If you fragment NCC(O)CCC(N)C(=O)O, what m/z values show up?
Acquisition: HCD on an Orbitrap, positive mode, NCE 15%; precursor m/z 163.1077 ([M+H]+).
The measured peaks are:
# Abundant [30-100%]
82.0648 / 128.0704
# Less abundant [5-30%]
74.0233 / 84.0805 / 100.0754 / 145.0971 / 146.0810 / 163.1077
# Low abundance [0-5%]
55.0540 / 56.0493 / 99.0914
